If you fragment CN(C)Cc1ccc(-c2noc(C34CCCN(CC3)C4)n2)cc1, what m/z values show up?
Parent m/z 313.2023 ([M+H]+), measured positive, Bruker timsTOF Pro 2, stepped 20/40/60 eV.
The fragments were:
strong (>30%): 110.0971 268.1454 313.2030
medium (5-30%): 138.0922 240.1142
weak (<5%): 82.0659 108.0817 132.0451
CCS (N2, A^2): 192.2
